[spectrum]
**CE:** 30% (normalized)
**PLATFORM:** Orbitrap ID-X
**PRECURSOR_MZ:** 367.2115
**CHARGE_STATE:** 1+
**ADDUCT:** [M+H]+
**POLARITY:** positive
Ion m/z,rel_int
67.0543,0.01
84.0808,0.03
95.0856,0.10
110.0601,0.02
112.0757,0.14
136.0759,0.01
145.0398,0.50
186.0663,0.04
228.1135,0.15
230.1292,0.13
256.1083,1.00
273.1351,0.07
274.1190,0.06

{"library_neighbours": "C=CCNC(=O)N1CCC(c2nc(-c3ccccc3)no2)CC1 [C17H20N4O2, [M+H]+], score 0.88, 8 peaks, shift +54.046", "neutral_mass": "366.2056", "formula": "C21H26N4O2", "fragments": "256.1083 C14H14N3O2+; 228.1135 C13H14N3O+; 145.0398 C8H5N2O+", "diagnostic_ions": "84.0808 = tetrahydropyridinium (piperidine type)", "rdbe": "11", "smiles": "O=C(NCCC1=CCCC1)N1CCC(c2nc(-c3ccccc3)no2)CC1"}
